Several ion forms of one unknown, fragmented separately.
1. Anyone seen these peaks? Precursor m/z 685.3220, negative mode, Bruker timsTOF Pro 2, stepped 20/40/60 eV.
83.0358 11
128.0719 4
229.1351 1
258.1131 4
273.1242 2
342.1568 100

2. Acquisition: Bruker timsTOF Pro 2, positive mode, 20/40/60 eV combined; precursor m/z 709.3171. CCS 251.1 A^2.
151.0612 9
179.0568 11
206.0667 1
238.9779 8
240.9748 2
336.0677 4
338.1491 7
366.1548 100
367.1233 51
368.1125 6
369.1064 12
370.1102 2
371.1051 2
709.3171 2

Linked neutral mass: 343.1646 from 685.3220 as [2M-H]-, 343.1639 from 709.3171 as [2M+Na]+
{"formula": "C17H21N5O3", "fragments": "from the [2M-H]- precursor, 342.1568 C17H20N5O3-, 258.1131 C15H16NO3-, 128.0719 C6H10NO2-, 83.0358 C2H3N4-", "smiles": "Cc1nnnn1C(Cc1ccccc1)C(=O)N1CCCC(C(=O)O)C1"}
